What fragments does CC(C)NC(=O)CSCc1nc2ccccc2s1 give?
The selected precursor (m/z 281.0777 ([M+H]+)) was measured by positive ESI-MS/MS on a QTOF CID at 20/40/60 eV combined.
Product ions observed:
90.002;0.052 (C2H4NOS+)
104.051;0.042
109.011;0.123
132.048;0.094 (C5H10NOS+)
136.022;0.557 (C7H6NS+)
148.022;0.468 (C8H6NS+)
150.038;0.181 (C8H8NS+)
179.995;1.000 (C8H6NS2+)
194.010;0.227 (C9H8NS2+)
221.021;0.065 (C10H9N2S2+)
222.005;0.472 (C10H8NOS2+)
281.079;0.375 (C13H17N2OS2+)
